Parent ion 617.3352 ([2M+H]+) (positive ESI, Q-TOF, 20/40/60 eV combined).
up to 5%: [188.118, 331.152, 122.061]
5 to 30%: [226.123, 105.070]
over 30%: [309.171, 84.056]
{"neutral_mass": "308.1637", "formula": "C18H20N4O", "fragments": "309.171 C18H21N4O+, 226.123 C15H16NO+, 105.070 C8H9+, 84.056 C3H6N3+", "smiles": "Cc1ccccc1COc1cccc(NCc2nncn2C)c1"}
